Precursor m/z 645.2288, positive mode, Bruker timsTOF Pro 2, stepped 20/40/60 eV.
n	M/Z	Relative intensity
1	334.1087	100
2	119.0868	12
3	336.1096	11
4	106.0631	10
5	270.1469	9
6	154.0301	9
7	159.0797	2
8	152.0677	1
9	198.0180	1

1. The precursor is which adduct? [2M+Na]+
2. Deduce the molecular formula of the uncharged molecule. C15H21NO4S
3. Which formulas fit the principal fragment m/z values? 334.1087 C15H21NNaO4S+; 154.0301 C5H9NNaOS+; 119.0868 C9H11+; 106.0631 C5H9NNa+
4. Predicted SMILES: N1(S(=O)(=O)Cc2ccc(CC)cc2)CCCCC1C(=O)O
